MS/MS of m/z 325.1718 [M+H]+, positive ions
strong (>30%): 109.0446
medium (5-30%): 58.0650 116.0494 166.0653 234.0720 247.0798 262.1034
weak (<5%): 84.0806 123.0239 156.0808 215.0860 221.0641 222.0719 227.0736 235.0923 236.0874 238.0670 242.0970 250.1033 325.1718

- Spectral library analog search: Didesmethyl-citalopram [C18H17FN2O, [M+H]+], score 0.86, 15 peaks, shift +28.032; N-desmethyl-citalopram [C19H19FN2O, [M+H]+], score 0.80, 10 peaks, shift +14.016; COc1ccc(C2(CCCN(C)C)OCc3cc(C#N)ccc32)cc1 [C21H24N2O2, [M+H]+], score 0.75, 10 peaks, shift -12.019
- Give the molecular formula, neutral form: C20H21FN2O
- Assign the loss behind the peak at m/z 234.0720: C4H13NO
- Assign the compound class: Phenylbutylamines
- Translate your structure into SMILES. C(#N)c1ccc2c(c1)COC2(CCCN(C)C)c1ccc(F)cc1
- Identified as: Escitalopram
- Instrument: Orbitrap ID-X
- Energy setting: 45% (normalized)
